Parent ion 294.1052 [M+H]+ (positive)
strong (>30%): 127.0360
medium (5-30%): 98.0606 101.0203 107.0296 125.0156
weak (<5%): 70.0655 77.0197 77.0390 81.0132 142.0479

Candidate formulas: C6H15ClF3N7O (+0.2 ppm), C14H13F2N3O2 (+1.2 ppm), C11H17ClF5N (+3.3 ppm), C6H18ClF2N7S (-7.4 ppm); 34 CHNOPSFCl formulas within 10 ppm
Suggest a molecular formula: C14H13F2N3O2
Which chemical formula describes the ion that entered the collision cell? C14H14F2N3O2+
Anyone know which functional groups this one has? lactam, benzene ring, aryl fluoride
Please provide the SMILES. CN1CC(c2nc(Cc3ccc(F)cc3F)no2)CC1=O
Which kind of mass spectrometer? Bruker timsTOF Pro 2
Which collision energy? 60 eV
Collision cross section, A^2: 168.2
